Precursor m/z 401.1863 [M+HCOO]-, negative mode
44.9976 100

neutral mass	356.1882
formula	C16H28N4O3S
rdbe	5
class	Piperidines / Piperidinecarboxylic acids and derivatives
smiles	CCC(C)NC(=O)C1CCN(S(=O)(=O)c2cn(C(C)C)cn2)CC1
name	N-(BUTAN-2-YL)-1-{[1-(PROPAN-2-YL)-1H-IMIDAZOL-4-YL]SULFONYL}PIPERIDINE-4-CARBOXAMIDE
instrument	Orbitrap ID-X
collision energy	NCE 15/20/60 merged
